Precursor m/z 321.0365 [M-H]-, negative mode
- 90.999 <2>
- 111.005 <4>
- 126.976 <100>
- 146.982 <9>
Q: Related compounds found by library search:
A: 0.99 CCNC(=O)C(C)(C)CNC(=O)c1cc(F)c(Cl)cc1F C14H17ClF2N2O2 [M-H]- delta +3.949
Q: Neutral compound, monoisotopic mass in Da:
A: 322.0433
Q: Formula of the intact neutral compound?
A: C14H9ClF2N4O
Q: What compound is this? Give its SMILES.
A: c1c(F)c(Cl)cc(F)c1C(=O)N=c1ccnc2n(C)[nH]cc1-2
Q: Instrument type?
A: Bruker timsTOF Pro 2
Q: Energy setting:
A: 60 eV
Q: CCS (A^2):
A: 167.8
